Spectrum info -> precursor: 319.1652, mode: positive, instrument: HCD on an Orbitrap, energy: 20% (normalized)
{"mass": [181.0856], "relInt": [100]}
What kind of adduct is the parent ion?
[M+H]+
Which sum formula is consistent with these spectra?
C17H22N2O4
Interpreted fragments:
181.0856 C10H13O3+
Proposed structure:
COc1cc(CNCCOc2ccccn2)cc(OC)c1OC
